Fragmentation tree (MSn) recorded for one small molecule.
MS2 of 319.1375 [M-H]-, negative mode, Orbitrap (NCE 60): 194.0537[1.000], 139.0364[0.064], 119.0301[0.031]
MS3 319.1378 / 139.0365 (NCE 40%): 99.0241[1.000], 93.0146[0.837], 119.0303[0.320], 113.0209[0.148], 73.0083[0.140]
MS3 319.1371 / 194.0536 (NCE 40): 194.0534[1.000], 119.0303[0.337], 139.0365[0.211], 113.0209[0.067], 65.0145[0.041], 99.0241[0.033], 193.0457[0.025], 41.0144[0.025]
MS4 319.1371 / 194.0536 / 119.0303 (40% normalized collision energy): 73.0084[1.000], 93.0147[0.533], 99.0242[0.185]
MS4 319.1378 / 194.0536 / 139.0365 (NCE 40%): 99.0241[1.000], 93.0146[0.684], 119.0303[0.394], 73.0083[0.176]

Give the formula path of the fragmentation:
C16H17F2N4O-, minus C7H11NO gives C9H6F2N3-, minus CHN3 gives C8H5F2-
FORMULA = C16H18F2N4O
NAME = N-[5-(3,5-difluorophenyl)-1H-pyrazol-3-yl]-3-(pyrrolidin-3-yl)propanamide
SMILES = O=C(CCC1CCNC1)Nc1cc(-c2cc(F)cc(F)c2)[nH]n1
